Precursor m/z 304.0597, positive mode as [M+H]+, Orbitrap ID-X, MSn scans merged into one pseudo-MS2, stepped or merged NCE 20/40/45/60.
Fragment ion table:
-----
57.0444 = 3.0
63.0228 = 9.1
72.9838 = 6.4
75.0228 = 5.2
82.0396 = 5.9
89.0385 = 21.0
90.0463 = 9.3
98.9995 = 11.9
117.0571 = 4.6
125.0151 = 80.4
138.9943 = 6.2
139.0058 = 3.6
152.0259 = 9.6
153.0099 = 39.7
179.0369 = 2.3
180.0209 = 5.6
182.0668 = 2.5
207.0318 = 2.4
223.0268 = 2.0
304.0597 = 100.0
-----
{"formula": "C13H10ClN5O2", "fragments": "153.0099 C8H6ClO+; 125.0151 C7H6Cl+; 89.0385 C7H5+", "diagnostic_ions": "125.0151 = chlorobenzyl", "smiles": "c1cc(Cl)ccc1C(=O)Cn1cnc2c(nnn2C)c1=O"}
